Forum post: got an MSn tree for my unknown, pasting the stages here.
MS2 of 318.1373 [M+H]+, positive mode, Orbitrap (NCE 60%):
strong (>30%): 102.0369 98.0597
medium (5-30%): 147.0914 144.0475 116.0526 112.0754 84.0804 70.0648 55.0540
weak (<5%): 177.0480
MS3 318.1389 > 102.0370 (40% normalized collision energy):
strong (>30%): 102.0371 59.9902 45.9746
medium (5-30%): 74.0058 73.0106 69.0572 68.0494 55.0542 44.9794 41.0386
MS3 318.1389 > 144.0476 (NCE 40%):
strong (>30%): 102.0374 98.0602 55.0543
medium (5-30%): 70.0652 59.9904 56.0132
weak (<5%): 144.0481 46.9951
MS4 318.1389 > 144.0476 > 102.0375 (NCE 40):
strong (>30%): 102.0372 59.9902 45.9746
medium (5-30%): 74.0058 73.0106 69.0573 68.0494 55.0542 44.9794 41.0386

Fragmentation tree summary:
C15H20N5OS+ -(C11H12N4O)-> C4H8NS+
C15H20N5OS+ -(C9H10N4)-> C6H10NOS+ -(C2H2O)-> C4H8NS+
1. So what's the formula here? C15H19N5OS
2. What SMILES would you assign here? Cc1ccc(-n2nnnc2SCC(=O)N2CCCC2)cc1C
